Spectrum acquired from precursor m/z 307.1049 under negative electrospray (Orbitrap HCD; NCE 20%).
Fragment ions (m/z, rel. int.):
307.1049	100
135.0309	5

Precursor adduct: [M-H]-
Neutral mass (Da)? 308.1121
Neutral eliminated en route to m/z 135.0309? C8H12O4
From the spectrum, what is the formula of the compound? C13H16N4O5
Note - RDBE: 8
What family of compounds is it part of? Nucleosides, nucleotides, and analogues > Purine nucleosides
Any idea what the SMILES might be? CC1(C)OC2C(CO)OC(n3cnc4c(=O)nc[nH]c43)C2O1
What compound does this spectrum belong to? 2',3'-O-Isopropylideneinosine
